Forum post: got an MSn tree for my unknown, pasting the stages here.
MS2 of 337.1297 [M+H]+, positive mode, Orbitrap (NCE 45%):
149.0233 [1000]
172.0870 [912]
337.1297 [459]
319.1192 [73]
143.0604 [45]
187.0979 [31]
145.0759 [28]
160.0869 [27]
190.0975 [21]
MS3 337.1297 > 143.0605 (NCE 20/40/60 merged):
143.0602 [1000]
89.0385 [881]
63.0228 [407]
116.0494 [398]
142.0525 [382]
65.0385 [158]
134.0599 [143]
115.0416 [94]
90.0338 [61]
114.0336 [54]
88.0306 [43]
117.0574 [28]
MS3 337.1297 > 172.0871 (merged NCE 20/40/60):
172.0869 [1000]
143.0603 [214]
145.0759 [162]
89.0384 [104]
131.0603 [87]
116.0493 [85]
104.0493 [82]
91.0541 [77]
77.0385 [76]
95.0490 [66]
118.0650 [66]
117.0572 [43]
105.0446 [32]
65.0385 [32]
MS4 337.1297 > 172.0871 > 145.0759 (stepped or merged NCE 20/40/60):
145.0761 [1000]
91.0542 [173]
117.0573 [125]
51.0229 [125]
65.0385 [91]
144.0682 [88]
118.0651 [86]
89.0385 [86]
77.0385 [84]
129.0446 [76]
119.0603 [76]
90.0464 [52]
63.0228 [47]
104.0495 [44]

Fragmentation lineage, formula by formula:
C18H17N4O3+ -(C9H10N2O3)-> C9H7N2+
C18H17N4O3+ -(C8H7NO3)-> C10H10N3+ -(CHN)-> C9H9N2+
Question: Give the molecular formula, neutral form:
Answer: C18H16N4O3
Question: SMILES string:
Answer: Cn1cc(-c2ccc(CNC(=O)c3ccc4c(c3)OCO4)cn2)cn1
